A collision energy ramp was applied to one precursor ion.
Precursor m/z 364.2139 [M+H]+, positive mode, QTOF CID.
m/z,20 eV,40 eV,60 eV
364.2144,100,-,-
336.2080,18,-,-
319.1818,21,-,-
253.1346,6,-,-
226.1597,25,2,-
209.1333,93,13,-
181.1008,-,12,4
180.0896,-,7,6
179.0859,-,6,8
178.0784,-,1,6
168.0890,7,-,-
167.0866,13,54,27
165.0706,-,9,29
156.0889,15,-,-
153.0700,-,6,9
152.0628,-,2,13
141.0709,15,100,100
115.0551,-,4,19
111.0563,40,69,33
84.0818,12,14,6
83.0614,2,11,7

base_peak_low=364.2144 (C21H26N5O+); base_peak_high=141.0709 (C11H9+)
{"fragments": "226.1597 C16H20N+, 209.1333 C16H17+, 181.1008 C14H13+, 167.0866 C13H11+, 165.0706 C13H9+, 156.0889 C5H10N5O+, 152.0628 C12H8+, 141.0709 C11H9+", "formula": "C21H25N5O", "smiles": "CC1(Cc2cccc3ccccc23)CCCN1C(=O)c1cn(CCN)nn1", "name": "2-(4-{2-methyl-2-[(naphthalen-1-yl)methyl]pyrrolidine-1-carbonyl}-1H-1,2,3-triazol-1-yl)ethan-1-amine"}
